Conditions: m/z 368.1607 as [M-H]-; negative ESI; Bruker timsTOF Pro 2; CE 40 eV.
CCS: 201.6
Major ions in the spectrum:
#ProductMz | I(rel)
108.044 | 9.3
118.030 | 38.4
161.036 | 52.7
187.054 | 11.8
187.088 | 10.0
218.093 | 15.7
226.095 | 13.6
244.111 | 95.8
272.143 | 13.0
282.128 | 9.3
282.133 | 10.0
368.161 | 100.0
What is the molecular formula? C20H23N3O4. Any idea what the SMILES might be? CCC(=O)N1CCCN(C(=O)c2cccc(NC(=O)c3ccco3)c2)CC1.
